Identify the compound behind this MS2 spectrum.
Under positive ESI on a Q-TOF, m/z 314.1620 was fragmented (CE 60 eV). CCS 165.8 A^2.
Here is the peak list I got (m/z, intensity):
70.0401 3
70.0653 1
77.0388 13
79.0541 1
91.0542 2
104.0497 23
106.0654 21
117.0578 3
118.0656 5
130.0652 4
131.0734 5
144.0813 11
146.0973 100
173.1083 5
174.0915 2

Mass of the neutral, [M+H]+ basis: 314.1620 - 1.0073 = 313.1547 Da
Formula: C16H19N5O2, +2.7 ppm, RDBE 10 (one of 27 candidates at 10 ppm).
Top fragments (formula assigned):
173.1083 C11H13N2+, loss of C5H7N3O2
146.0973 C10H12N+, loss of C6H8N4O2
144.0813 C10H10N+, loss of C6H10N4O2
131.0734 C9H9N+, loss of C7H11N4O2
130.0652 C9H8N+, loss of C7H12N4O2
118.0656 C8H8N+, loss of C8H12N4O2
106.0654 C7H8N+, loss of C9H12N4O2
104.0497 C7H6N+, loss of C9H14N4O2
77.0388 C6H5+, loss of C10H15N5O2; phenyl
Result: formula C16H19N5O2, SMILES O=C(CCn1cncn1)NC1CCCN(c2ccccc2)C1=O
